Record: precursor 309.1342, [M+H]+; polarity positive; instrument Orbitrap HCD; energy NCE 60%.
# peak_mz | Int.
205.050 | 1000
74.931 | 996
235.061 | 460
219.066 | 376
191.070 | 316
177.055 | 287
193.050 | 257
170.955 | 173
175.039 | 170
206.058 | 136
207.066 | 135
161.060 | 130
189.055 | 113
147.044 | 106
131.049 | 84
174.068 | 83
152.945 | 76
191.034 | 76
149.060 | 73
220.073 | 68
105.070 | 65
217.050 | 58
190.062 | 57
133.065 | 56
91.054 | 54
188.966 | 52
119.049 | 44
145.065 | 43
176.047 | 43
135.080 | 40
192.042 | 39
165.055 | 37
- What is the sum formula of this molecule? C16H20O6
- Translate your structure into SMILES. COc1cc2oc(=O)ccc2c(OC)c1CC(O)C(C)(C)O
- Common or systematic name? Toddalolactone
- Top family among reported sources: Rutaceae
